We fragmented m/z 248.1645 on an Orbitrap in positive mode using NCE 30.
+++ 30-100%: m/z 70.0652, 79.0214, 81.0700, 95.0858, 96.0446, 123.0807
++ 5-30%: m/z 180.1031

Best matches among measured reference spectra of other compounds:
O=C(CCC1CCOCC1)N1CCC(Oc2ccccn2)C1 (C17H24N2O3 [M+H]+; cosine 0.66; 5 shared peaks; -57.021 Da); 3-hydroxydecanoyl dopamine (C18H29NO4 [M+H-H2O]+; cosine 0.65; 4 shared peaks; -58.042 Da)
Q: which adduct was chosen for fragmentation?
[M+H-2H2O]+
Neutral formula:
C15H25NO4
Based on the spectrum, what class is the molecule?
Carbonyl compounds
What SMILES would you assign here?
CC(C(=O)CCCCC(O)C(C)O)C(=O)N1C=CCC1
